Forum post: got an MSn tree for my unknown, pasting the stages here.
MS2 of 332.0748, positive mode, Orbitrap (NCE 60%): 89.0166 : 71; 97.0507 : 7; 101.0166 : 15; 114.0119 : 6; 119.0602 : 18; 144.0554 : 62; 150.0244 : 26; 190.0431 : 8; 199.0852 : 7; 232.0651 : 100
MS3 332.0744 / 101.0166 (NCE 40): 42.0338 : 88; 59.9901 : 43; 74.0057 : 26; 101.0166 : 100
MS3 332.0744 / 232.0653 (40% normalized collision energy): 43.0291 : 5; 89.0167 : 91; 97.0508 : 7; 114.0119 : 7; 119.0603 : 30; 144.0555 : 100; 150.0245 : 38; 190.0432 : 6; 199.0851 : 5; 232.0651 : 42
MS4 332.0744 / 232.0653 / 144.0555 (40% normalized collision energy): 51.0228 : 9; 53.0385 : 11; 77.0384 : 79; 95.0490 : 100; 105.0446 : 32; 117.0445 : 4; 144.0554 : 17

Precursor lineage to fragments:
C13H14N7S2+, minus C10H9N5S gives C3H5N2S+
C13H14N7S2+, minus C3H4N2S gives C10H10N5S+
1. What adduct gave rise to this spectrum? [M+H]+
2. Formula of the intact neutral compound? C13H13N7S2
3. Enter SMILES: Cc1nnc(SCc2nc(N)nc(Nc3ccccc3)n2)s1
